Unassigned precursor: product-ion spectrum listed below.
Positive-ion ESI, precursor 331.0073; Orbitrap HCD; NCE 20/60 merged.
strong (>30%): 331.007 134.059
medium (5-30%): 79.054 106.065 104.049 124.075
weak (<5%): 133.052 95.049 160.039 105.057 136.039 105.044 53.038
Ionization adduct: [M+H]+. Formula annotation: C15H11BrN2O2. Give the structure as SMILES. Cc1ccc2oc(C(=O)Nc3cccc(Br)c3)cc2n1.
